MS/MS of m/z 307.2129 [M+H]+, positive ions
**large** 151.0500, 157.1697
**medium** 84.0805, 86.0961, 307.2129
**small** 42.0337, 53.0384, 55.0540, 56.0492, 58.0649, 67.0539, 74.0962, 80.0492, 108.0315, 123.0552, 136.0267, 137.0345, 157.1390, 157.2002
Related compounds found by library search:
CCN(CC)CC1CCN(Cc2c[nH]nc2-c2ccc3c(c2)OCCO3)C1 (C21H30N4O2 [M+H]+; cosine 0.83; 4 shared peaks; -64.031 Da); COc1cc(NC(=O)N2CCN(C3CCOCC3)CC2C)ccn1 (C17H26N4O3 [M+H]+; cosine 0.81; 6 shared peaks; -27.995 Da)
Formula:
C16H26N4O2
Major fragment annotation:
157.1697 C9H21N2+; 151.0500 C7H7N2O2+; 86.0961 C5H12N+
Give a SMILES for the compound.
CCN(CC)CC1CCN(C(=O)Nc2ccn(C)c(=O)c2)C1
Instrument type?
Orbitrap ID-X
Energy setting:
stepped or merged NCE 15/20/60
